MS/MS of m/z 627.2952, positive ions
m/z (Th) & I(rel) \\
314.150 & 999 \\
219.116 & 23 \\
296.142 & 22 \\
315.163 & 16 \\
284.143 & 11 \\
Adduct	[2M+H]+
Formula	C17H19N3O3
Precursor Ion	C34H39N6O6+
Fragments	314.150 C17H20N3O3+
Groups	amide; pyridine
Smiles	Cc1cnc(C(=O)NC2CCOC2c2ccc(=O)[nH]c2)cc1C
Instrument	Bruker timsTOF Pro 2
Collision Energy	20 eV
Ccs	256.3
